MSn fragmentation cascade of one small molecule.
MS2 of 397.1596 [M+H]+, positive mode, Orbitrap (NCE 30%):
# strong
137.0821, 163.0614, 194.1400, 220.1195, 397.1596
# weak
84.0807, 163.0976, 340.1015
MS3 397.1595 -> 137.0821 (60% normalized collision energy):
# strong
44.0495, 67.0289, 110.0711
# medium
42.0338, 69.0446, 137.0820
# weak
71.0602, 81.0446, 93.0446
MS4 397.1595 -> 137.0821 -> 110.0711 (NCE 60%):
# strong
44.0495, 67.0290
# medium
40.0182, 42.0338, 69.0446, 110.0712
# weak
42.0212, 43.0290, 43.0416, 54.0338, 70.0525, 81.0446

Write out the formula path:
C17H20F3N6O2+ -(C11H11F3N2O2)-> C6H9N4+ -(CHN)-> C5H8N3+
1. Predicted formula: C17H19F3N6O2
2. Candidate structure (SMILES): CN1CCN(c2cc(NC(=O)Nc3ccc(OC(F)(F)F)cc3)ncn2)CC1
